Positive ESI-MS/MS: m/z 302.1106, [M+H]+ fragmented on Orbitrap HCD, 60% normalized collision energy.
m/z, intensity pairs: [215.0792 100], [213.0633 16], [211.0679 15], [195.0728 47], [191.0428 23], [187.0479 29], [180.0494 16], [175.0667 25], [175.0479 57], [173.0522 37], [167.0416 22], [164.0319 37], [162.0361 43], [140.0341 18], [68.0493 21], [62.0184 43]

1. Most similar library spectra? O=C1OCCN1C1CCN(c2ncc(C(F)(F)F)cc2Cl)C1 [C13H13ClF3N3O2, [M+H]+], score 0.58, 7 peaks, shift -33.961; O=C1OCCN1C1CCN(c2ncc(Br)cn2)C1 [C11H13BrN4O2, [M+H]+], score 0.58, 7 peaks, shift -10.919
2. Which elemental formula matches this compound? C13H14F3N3O2
3. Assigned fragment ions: 215.0792 C10H10F3N2+; 213.0633 C10H8F3N2+; 195.0728 C10H9F2N2+; 187.0479 C8H6F3N2+; 175.0667 C10H8FN2+; 175.0479 C7H6F3N2+; 167.0416 C8H5F2N2+; 68.0493 C4H6N+
4. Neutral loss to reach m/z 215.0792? C3H5NO2
5. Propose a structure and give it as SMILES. O=C1OCCN1C1CCN(c2cccc(C(F)(F)F)n2)C1
